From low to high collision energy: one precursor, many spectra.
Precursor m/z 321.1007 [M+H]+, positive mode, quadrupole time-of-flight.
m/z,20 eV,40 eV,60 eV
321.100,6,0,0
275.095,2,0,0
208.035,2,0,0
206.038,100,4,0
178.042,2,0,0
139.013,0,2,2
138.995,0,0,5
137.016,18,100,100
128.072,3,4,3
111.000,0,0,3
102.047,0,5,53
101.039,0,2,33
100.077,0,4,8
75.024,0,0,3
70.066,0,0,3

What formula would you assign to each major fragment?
206.038 C11H9ClNO+
Elemental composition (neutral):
C16H17ClN2O3
SMILES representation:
Cc1nc(CN2CCCC2C(=O)O)oc1-c1ccc(Cl)cc1
